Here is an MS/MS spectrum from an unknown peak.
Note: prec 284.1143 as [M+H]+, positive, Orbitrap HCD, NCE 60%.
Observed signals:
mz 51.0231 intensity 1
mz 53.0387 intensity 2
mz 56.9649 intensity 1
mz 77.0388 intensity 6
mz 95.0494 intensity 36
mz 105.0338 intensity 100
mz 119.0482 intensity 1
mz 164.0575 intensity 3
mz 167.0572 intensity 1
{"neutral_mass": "283.1069", "fragments": "77.0388 C6H5+", "formula": "C14H13N5O2", "rdbe": "11", "smiles": "COCc1ncc(-c2noc(-c3ccccc3)n2)c(N)n1", "name": "2-(methoxymethyl)-5-(5-phenyl-1,2,4-oxadiazol-3-yl)pyrimidin-4-amine"}
